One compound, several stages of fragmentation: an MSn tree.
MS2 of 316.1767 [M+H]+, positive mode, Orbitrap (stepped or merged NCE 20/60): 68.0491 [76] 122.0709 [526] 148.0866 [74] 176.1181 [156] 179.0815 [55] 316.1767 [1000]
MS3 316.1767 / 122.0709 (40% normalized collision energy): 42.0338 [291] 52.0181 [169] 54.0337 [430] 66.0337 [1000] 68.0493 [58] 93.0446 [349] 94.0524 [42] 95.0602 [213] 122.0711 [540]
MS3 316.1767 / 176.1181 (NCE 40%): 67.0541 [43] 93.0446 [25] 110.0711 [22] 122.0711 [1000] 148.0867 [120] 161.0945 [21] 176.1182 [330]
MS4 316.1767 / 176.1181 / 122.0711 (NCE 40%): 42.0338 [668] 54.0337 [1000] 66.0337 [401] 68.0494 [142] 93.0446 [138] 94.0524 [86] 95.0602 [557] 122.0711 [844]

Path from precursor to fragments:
C16H22N5O2+, minus C10H14N2O2 gives C6H8N3+
C16H22N5O2+, minus C6H8N2O2 gives C10H14N3+, minus C4H6 gives C6H8N3+
{"formula": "C16H21N5O2", "smiles": "Cc1cc(N2CCC(N3CC(=O)N(C4CC4)C3=O)CC2)ncn1"}
